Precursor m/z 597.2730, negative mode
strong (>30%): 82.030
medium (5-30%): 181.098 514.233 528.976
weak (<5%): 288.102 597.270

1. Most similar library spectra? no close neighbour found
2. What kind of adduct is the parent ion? [M-H]-
3. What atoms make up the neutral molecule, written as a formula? C31H39FN4O7
4. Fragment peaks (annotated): 181.098 C9H13N2O2-, 82.030 C4H4NO-
5. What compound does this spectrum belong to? Rupintrivir
6. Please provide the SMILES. CCOC(=O)C=CC(CC1CCNC1=O)NC(=O)C(CC(=O)C(NC(=O)c1cc(C)on1)C(C)C)Cc1ccc(F)cc1
7. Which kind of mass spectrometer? Orbitrap ID-X
8. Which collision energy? NCE 15
